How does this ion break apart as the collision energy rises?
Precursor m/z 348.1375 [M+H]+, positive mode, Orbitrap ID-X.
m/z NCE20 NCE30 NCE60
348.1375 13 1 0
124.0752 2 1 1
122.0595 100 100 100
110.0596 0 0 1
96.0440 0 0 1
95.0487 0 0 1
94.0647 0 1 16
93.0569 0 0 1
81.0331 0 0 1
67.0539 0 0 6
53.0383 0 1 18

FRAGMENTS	122.0595 C7H8NO+; 94.0647 C6H8N+; 53.0383 C4H5+
FORMULA	C17H21N3O3S
NAME	N-{1-[(6-METHOXYPYRIDIN-3-YL)METHYL]PYRROLIDIN-3-YL}BENZENESULFONAMIDE
SMILES	COc1ccc(CN2CCC(NS(=O)(=O)c3ccccc3)C2)cn1
